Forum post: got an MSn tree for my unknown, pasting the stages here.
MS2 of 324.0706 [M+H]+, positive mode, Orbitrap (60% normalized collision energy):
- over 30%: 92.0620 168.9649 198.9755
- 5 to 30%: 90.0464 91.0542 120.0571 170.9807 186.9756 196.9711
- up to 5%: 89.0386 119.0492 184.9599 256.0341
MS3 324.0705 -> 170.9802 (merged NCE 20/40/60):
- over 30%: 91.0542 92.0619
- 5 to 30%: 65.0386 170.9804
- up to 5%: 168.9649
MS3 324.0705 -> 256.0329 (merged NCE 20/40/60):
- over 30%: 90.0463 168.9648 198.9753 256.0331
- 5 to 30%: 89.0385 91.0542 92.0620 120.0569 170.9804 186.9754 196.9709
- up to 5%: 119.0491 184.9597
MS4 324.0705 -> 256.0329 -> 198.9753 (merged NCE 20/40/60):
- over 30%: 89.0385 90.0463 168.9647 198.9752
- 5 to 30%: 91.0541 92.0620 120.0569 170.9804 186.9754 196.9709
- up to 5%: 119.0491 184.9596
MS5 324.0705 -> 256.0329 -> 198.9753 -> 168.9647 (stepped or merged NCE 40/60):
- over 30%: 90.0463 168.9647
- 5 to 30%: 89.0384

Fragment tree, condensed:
C14H19BrN3O+ -(C7H11N3O)-> C7H8Br+
C14H19BrN3O+ -(C3H4N2)-> C11H15BrNO+ -(C3H7N)-> C8H8BrO+ -(CH2O)-> C7H6Br+
Formula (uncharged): C14H18BrN3O
Library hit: N-(5-bromo-2-methoxybenzyl)-N-[3-(1H-imidazol-1-yl)propyl]amine
Can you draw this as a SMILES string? COc1ccc(Br)cc1CNCCCn1ccnc1
